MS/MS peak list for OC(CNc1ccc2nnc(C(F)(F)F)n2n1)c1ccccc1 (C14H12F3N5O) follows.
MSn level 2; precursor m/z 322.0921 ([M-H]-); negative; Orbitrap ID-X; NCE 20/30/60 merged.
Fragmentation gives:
S (30-100%): 187.0227 [C6H2F3N4-] / 322.0908 [C14H11F3N5O-]
M (5-30%): 87.9998 / 89.0139 / 108.0060 / 159.0167 / 162.0275 / 189.0383 [C6H4F3N4-] / 202.0335 [C6H3F3N5-] / 216.0492 [C7H5F3N5-]
W (0-5%): 50.0030 / 64.0186 / 111.9998 / 132.0059 / 160.0119
